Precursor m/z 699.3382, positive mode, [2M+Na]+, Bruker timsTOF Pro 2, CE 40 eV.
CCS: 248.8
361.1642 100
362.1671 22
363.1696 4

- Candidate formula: C19H22N4O2
